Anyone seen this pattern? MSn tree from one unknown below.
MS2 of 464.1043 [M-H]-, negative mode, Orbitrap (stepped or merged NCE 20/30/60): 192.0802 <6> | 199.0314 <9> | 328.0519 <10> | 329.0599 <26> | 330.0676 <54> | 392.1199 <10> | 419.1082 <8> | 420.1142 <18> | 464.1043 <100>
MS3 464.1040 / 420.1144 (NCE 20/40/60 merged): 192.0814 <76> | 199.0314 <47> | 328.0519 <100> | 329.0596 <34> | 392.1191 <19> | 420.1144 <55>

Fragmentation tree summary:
C29H19ClNO3-, minus CO2 gives C28H19ClNO-
From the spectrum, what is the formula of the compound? C29H20ClNO3. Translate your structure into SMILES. c1c(CN2C(=O)C(=C(c3ccccc3)c3ccc(Cl)cc3)c3ccccc32)cccc1C(=O)O.
